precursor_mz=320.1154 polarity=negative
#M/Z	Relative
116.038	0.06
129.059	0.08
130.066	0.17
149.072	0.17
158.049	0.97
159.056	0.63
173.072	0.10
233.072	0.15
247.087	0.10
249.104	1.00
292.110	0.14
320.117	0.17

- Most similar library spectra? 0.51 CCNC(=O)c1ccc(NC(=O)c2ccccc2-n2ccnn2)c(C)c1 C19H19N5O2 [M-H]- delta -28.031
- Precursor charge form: [M-H]-
- Proposed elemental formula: C17H15N5O2
- Which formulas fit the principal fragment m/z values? 233.072 C15H9N2O-, 159.056 C9H7N2O-, 149.072 C8H9N2O-
- SMILES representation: NC(=O)Cc1ccc(NC(=O)c2ccccc2-n2ccnn2)cc1
- Which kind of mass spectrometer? Bruker timsTOF Pro 2
- CE: 20/40/60 eV combined
- Collision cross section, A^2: 180.4
